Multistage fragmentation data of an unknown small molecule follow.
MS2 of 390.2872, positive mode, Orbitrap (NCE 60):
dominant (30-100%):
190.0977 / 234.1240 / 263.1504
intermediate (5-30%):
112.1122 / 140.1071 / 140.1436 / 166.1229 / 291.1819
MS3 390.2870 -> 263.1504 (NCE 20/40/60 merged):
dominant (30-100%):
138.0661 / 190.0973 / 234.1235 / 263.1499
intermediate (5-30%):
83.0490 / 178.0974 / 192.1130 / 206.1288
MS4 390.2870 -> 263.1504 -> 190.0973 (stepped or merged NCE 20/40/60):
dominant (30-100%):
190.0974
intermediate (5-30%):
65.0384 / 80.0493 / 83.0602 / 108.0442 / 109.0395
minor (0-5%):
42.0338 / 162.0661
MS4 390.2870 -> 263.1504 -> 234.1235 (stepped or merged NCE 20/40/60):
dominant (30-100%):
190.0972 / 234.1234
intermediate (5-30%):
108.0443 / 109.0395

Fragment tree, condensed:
C21H36N5O2+ -(C8H17N)-> C13H19N4O2+ -(C3H7NO)-> C10H12N3O+
C21H36N5O2+ -(C8H17N)-> C13H19N4O2+ -(CH3N)-> C12H16N3O2+
Adduct	[M+H]+
Formula	C21H35N5O2
Smiles	COc1nccc(N2CCC(CC(=O)NCCCN3CCC(C)CC3)CC2)n1
Name	2-[1-(2-METHOXYPYRIMIDIN-4-YL)PIPERIDIN-4-YL]-N-[3-(4-METHYLPIPERIDIN-1-YL)PROPYL]ACETAMIDE
